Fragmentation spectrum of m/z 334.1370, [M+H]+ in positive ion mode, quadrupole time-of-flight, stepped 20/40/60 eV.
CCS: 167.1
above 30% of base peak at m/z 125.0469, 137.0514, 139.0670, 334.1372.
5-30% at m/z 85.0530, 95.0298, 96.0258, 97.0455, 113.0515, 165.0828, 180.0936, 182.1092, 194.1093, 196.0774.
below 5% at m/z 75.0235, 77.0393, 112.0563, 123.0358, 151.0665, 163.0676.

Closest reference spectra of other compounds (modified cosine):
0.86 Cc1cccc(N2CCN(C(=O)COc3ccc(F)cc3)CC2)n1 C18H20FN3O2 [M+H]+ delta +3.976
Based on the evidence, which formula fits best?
C17H17F2N3O2
Can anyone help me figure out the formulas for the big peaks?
139.0670 C7H8FN2+; 137.0514 C7H6FN2+; 125.0469 C6H7NO2+
Please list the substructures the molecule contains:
amide, benzene ring, pyridine, piperazine, aryl fluoride
Assigned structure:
O=C(COc1ccc(F)cc1)N1CCN(c2ncccc2F)CC1
Molecule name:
2-(4-fluorophenoxy)-1-[4-(3-fluoropyridin-2-yl)piperazin-1-yl]ethan-1-one
